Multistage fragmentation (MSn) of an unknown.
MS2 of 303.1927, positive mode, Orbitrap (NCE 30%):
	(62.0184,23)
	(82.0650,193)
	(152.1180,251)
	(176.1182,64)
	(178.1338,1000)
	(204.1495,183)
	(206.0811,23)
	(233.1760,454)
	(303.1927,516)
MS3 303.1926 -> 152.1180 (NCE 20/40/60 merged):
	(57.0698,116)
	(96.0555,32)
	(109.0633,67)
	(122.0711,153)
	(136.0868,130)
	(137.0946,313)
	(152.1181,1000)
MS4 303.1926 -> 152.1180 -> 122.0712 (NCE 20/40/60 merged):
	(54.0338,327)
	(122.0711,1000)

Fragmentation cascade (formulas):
C15H23N6O+ -(C7H9N3O)-> C8H14N3+ -(C2H6)-> C6H8N3+
1. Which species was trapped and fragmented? [M+H]+
2. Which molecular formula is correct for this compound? C15H22N6O
3. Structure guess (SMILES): CC(C)(C)c1ccc(N2CCN(Cc3ncon3)CC2)nn1
